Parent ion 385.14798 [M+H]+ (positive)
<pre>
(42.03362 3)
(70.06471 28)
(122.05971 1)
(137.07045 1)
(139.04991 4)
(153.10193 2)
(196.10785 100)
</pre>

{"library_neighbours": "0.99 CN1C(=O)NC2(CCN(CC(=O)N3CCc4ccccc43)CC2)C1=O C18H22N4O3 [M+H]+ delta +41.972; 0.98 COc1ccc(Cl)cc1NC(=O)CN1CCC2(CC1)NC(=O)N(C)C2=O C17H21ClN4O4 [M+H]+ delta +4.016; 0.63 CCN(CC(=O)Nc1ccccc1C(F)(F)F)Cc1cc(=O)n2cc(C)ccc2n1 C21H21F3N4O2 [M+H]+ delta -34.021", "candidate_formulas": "C17H19F3N4O3 (-0.6 ppm), C13H25ClN4O7 (-1.2 ppm), C13H23F6N2O2P (+1.5 ppm), C22H24O4S (+3.1 ppm), C13H21N8O4P (-4.3 ppm); 63 CHNOPSFCl formulas within 5 ppm", "formula": "C17H19F3N4O3", "groups": "amide; imide; tertiary amine; urea; benzene ring; piperidine; trifluoromethyl", "smiles": "CN1C(=O)NC2(CCN(CC(=O)Nc3ccccc3C(F)(F)F)CC2)C1=O", "instrument": "Orbitrap ID-X", "collision_energy": "60% (normalized)"}
